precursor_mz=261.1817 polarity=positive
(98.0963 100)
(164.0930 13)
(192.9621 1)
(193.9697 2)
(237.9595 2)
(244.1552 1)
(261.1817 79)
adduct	[M+H]+
neutral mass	260.1749
candidate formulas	C13H20N6 (-2.0 ppm), C15H23F3 (-2.9 ppm), C12H24N2O4 (+3.1 ppm)
formula	C13H20N6
precursor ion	C13H21N6+
fragments	164.0930 C7H10N5+; 98.0963 C6H12N+
smiles	CN(CC1CCNCC1)c1ncnc2c1cnn2C
instrument	Orbitrap ID-X
collision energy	NCE 20
